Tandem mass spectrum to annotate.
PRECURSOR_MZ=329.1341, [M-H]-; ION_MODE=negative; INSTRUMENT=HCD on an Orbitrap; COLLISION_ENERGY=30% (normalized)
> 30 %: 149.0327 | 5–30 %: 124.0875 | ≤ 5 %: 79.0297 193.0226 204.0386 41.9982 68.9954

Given [M-H]-, one obtains M = 329.1341 + 1.0073 = 330.1414 Da.
29 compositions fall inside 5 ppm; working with C13H17F3N6O (-0.7 ppm; RDBE 7).
My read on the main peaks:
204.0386 C7H5F3N3O-, loss of C6H11N3
149.0327 C5H4F3N2-, loss of C8H12N4O
124.0875 C6H10N3-, loss of C7H6F3N3O
79.0297 C4H3N2-, loss of C9H13F3N4O
Substructure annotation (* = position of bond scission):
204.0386 *C(=O)NCc1cc(C(F)(F)F)nn1C
149.0327 *c1cc(C(F)(F)F)nn1C
124.0875 *Nc1cn(C)nc1CC
With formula C13H17F3N6O, the structure that explains the spectrum is CCc1nn(C)cc1NC(=O)NCc1cc(C(F)(F)F)nn1C.
